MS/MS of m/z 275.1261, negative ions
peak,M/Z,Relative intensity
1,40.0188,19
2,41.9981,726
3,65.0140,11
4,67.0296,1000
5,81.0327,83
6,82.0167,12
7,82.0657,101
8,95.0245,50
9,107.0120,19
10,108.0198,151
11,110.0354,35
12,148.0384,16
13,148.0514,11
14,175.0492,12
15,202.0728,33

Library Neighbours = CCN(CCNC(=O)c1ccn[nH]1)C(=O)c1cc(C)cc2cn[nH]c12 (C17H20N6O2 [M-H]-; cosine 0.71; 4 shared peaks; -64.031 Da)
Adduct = [M-H]-
Formula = C12H16N6O2
Smiles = CC(C)n1nccc1C(=O)Nc1cnn(CC(N)=O)c1
Instrument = Orbitrap ID-X
Collision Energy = NCE 60
